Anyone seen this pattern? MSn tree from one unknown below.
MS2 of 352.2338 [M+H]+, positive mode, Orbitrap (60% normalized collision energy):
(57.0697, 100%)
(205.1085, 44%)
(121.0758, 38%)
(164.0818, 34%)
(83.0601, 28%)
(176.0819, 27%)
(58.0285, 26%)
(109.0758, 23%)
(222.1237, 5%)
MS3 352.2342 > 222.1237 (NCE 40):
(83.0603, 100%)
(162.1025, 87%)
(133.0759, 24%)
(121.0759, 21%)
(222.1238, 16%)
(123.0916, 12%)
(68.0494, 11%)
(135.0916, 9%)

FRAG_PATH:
C17H30N5O3+ -(C6H14N2O)-> C11H16N3O2+
- Assigned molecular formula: C17H29N5O3
- Tentative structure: COCC(=O)NC1CN(C(=O)N(C)CC(C)C)CC1c1nccn1C
